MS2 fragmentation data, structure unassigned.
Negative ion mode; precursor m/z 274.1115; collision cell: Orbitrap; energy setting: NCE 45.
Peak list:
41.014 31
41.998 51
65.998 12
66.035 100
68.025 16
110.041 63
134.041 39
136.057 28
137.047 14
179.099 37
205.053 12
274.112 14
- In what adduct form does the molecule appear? [M-H]-
- Assigned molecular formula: C13H14FN5O
- SMILES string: c1cc(F)ccc1N1CCN(C(=O)c2cn[nH]n2)CC1
